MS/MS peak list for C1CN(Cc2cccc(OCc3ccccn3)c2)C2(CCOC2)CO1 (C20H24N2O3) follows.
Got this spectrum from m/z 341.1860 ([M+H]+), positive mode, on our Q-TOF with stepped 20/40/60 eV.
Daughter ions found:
198.0922 999 C13H12NO+
341.1863 312 C20H25N2O3+
170.0971 170 C12H12N+
92.0504 87 C6H6N+
196.0764 80 C13H10NO+
183.0689 61 C12H9NO+
180.0815 56 C13H10N+
154.0656 56 C11H8N+
168.0817 45 C12H10N+
155.0729 33 C11H9N+
Collision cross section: 176.8
